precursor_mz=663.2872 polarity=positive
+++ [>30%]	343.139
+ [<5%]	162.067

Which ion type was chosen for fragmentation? [2M+Na]+. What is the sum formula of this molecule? C15H20N4O4. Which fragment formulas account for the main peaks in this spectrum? 162.067 C8H8N3O+. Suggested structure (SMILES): CCC(C)C(=O)NCC(=O)OCCn1nc2ccccn2c1=O. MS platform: Bruker timsTOF Pro 2. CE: stepped 20/40/60 eV. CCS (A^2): 243.9.
